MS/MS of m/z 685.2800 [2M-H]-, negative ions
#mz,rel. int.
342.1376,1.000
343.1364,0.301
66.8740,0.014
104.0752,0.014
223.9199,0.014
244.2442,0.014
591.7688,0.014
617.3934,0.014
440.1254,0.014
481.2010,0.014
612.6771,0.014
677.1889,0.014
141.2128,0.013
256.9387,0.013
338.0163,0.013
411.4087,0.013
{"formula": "C19H21NO5", "precursor_ion": "C38H41N2O10-", "fragments": "342.1376 C19H20NO5-", "instrument": "Bruker timsTOF Pro 2", "collision_energy": "20/40/60 eV combined", "ccs": "255.0"}
